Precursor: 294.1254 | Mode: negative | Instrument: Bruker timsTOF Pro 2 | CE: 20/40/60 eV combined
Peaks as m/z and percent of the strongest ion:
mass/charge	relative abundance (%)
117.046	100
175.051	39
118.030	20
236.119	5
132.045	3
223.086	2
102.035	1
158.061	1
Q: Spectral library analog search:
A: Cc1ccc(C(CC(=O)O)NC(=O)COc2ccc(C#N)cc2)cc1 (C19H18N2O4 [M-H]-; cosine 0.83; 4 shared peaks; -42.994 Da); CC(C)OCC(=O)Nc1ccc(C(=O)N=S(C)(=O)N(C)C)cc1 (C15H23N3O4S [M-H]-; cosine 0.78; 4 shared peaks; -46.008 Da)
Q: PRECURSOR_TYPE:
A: [M-H]-
Q: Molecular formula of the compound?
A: C17H17N3O2
Q: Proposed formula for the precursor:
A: C17H16N3O2-
Q: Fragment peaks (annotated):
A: 236.119 C15H14N3-; 175.051 C9H7N2O2-; 132.045 C8H6NO-; 118.030 C7H4NO-; 117.046 C7H5N2-
Q: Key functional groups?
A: amide; aniline nitrogen; nitrile; benzene ring
Q: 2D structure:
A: c1(OCC(=O)NC)ccccc1CNc1ccc(C#N)cc1
Q: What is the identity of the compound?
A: 2-(2-{[(4-cyanophenyl)amino]methyl}phenoxy)-N-methylacetamide
